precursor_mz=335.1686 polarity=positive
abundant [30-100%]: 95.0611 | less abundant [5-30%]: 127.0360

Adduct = [M+H]+
Candidate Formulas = C17H20F2N4O (+2.4 ppm), C18H29Cl2F (-5.1 ppm), C16H24F2O5 (+6.4 ppm), C19H23FO4 (+9.8 ppm); 38 CHNOPSFCl formulas within 10 ppm
Formula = C17H20F2N4O
Precursor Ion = C17H21F2N4O+
Rdbe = 9
Groups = lactam, secondary amine, benzene ring, pyrazole, aryl fluoride
Smiles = Cn1nccc1CNC1CCCN(Cc2ccc(F)cc2F)C1=O
Instrument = Bruker timsTOF Pro 2
Collision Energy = 40 eV
Ccs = 180.0
